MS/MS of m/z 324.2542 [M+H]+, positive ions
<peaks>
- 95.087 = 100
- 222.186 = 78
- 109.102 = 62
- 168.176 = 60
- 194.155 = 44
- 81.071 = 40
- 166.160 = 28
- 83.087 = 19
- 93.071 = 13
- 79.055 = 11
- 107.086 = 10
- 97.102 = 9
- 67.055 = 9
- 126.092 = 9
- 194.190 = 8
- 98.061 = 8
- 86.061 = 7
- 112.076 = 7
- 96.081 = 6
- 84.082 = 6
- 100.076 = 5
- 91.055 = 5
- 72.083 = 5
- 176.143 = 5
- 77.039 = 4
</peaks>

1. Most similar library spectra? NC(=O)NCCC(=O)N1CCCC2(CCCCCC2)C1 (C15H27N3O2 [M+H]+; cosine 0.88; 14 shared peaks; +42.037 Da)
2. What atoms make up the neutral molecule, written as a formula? C19H33NO3
3. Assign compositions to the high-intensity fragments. 222.186 C14H24NO+, 109.102 C8H13+, 95.087 C7H11+
4. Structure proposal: C1CC(OCCC(=O)N2CCCC3(CCCCCC3)C2)CCO1
5. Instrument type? Bruker timsTOF Pro 2
6. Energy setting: 60 eV
7. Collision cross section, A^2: 185.6
